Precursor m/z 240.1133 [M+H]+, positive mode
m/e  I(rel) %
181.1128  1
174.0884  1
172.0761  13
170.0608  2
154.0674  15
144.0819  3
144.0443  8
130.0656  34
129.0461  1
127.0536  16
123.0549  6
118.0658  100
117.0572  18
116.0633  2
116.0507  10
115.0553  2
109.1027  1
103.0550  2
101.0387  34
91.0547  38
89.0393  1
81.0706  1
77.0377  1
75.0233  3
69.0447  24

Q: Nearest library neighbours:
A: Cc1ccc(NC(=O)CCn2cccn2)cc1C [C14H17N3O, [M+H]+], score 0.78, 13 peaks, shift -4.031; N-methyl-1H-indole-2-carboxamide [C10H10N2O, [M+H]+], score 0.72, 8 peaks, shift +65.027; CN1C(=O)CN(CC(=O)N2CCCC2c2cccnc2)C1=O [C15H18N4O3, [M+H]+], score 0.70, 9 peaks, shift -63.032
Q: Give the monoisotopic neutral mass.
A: 239.1059
Q: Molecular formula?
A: C14H13N3O
Q: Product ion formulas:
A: 172.0761 C11H10NO+; 154.0674 C11H8N+; 130.0656 C9H8N+; 118.0658 C8H8N+; 117.0572 C8H7N+; 116.0507 C8H6N+; 101.0387 C8H5+; 69.0447 C3H5N2+
Q: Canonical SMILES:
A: C#Cc1cccc(NC(=O)CCn2cccn2)c1
Q: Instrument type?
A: Bruker timsTOF Pro 2
Q: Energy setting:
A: 40 eV
Q: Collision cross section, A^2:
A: 157.2
